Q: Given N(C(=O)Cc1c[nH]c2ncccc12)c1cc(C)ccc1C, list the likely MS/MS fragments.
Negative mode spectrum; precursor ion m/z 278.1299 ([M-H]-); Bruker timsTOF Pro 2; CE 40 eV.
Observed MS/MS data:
[129.046]=1000
[131.062]=874
[120.082]=353
CCS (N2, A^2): 169.3
